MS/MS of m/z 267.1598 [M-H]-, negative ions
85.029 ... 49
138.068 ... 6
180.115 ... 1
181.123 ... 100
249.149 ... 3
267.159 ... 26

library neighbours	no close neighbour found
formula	C15H24O4
precursor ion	C15H23O4-
groups	carboxylic acid; ketone
smiles	CC(C)C(=O)C1(C(C)CC(=O)O)CCC(C)C(=O)C1
name	Acoric acid
reported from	Solanum lycopersicum
instrument	Orbitrap ID-X
collision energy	NCE 20%
